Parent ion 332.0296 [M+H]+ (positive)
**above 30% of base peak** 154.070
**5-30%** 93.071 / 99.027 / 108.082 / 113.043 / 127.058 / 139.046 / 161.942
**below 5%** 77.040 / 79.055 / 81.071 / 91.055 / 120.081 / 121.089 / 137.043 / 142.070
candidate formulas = C12H14ClN3O2S2 (+2.2 ppm), C18H6FN3OS (+2.3 ppm), C17H11ClFNOS (-3.2 ppm), C10H5ClF3N7O (+8.2 ppm), C11H11FN3O4PS (+9.5 ppm); 94 CHNOPSFCl formulas within 10 ppm
formula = C12H14ClN3O2S2
precursor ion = C12H15ClN3O2S2+
smiles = CC(C)(C)c1csc(CNC(=O)c2snc(O)c2Cl)n1
instrument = Bruker timsTOF Pro 2
collision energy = 40 eV
ccs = 174.2
